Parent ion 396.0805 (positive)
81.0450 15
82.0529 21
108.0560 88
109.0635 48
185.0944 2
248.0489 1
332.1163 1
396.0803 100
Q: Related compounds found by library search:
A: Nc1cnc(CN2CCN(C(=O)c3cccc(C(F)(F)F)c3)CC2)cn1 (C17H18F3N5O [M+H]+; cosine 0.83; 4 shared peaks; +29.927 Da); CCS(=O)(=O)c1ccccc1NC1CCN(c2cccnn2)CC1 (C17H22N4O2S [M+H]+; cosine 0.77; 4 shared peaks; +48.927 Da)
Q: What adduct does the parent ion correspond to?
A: [M+H]+
Q: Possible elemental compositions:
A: C15H17N5O4S2 (+2.6 ppm), C20H11F6NO (-3.2 ppm), C12H21ClF2NO7P (+5.1 ppm), C23H10FN3O3 (+6.6 ppm), C14H16ClF2N3O6 (+9.2 ppm); 186 CHNOPSFCl formulas within 10 ppm
Q: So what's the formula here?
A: C15H17N5O4S2
Q: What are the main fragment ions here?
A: 108.0560 C5H6N3+, 82.0529 C4H6N2+, 81.0450 C4H5N2+
Q: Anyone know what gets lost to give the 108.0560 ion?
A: C10H12N2O4S2
Q: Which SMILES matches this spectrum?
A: CC(C#N)CNS(=O)(=O)c1ccc(S(=O)(=O)N2CCn3nccc32)cc1
Q: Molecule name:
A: N-(2-cyano-2-methylethyl)-4-{1H,2H,3H-pyrazolo[1,5-a]imidazole-1-sulfonyl}benzene-1-sulfonamide
Q: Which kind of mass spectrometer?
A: Bruker timsTOF Pro 2
Q: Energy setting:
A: 20/40/60 eV combined
Q: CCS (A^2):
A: 182.3
